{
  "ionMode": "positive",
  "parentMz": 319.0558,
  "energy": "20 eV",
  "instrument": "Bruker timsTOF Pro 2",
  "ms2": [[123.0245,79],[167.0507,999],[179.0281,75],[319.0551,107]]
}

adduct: [M+H]+
formula: C15H11FN2O3S
smiles: O=C(OCCn1cnc2ccsc2c1=O)c1ccc(F)cc1
